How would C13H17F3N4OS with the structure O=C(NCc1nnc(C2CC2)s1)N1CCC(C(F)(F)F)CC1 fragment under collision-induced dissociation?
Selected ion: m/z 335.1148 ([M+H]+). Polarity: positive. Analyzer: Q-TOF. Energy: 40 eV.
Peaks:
short, up to 5%: 112.0225 / 127.0339 / 137.0580
medium, 5 to 30%: 85.0118 / 97.0459 / 99.0149 / 117.0522 / 118.0471 / 138.0537 / 154.0845 / 180.0641
tall, over 30%: 139.0334 / 182.0392
Collision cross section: 176.8
